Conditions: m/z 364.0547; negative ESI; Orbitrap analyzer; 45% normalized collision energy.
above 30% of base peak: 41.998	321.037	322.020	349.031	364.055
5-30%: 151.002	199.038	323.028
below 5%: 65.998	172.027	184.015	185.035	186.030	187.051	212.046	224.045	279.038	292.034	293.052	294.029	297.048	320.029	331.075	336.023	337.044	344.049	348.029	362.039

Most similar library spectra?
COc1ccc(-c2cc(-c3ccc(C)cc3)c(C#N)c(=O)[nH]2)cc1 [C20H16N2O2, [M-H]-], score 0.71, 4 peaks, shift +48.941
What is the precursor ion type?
[M-H]-
Neutral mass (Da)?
365.0634
Give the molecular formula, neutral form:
C19H12FN3O2S
Identify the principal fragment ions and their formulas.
349.031 C18H8FN3O2S-; 323.028 C17H8FN2O2S-; 322.020 C17H7FN2O2S-; 151.002 C8H4FS-; 41.998 CNO-
Fingerprint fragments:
41.998 = cyanate
What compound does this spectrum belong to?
Afizagabar
Predicted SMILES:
CC1=NN=C(c2cc3c(F)cccc3s2)c2cc3oc(=O)[nH]c3cc2C1
